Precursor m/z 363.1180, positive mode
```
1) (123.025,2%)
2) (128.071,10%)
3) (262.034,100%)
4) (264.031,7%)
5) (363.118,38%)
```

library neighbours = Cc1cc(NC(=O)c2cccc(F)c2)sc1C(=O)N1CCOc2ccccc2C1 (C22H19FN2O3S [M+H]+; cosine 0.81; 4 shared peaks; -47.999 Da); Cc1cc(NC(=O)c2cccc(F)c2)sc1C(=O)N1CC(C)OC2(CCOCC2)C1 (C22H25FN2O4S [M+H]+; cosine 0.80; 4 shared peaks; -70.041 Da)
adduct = [M+H]+
formula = C18H19FN2O3S
fragments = 262.034 C13H9FNO2S+; 128.071 C6H10NO2+
smiles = Cc1cc(NC(=O)c2cccc(F)c2)sc1C(=O)N1CCOC(C)C1
instrument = Bruker timsTOF Pro 2
collision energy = 20 eV
ccs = 188.8
